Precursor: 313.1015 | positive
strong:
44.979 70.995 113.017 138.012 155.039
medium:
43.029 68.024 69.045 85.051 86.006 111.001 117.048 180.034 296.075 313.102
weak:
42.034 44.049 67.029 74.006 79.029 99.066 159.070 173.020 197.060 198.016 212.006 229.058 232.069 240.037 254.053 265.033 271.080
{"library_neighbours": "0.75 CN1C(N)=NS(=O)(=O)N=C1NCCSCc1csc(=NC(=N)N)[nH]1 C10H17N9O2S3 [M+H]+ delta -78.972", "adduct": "[M+H]+", "formula": "C10H16N8S2", "fragments": "155.039 C5H7N4S+; 138.012 C5H4N3S+; 113.017 C4H5N2S+", "smiles": "N#CNC(=NC)NCCSCc1csc(N=C(N)N)n1", "name": "Tiotidine", "instrument": "Orbitrap ID-X, MSn scans merged into one pseudo-MS2", "collision_energy": "stepped or merged NCE 20/30/40/60"}
